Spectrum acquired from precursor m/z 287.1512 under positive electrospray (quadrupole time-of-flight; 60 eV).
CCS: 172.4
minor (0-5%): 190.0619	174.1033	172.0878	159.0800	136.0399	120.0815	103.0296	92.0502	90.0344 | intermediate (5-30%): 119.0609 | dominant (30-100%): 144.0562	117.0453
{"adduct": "[M+H]+", "neutral_mass": "286.1430", "fragments": "144.0562 C8H6N3+; 119.0609 C7H7N2+; 117.0453 C7H5N2+; 92.0502 C6H6N+", "formula": "C15H18N4O2", "rdbe": "9", "smiles": "CC1CN(C(=O)c2ccnc(-c3ncc[nH]3)c2)CCCO1"}
